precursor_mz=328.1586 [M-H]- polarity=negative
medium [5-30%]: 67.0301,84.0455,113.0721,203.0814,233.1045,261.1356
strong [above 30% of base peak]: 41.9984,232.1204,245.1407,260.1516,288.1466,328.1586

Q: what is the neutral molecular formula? C14H21F2N5O2
Which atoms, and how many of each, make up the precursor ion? C14H20F2N5O2-
Main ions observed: 288.1466 C14H18N5O2-, 261.1356 C13H17N4O2-, 260.1516 C13H18N5O-, 245.1407 C13H17N4O-, 233.1045 C11H13N4O2-, 232.1204 C11H14N5O-, 84.0455 C4H6NO-, 41.9984 CNO-
Which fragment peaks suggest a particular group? 41.9984 = cyanate
Any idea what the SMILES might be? CC(C)Cn1ncc(NC(=O)N2CCNC(=O)C2C)c1C(F)F
Instrument: Orbitrap ID-X, MSn scans merged into one pseudo-MS2
Which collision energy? NCE 20/30/40/60 merged
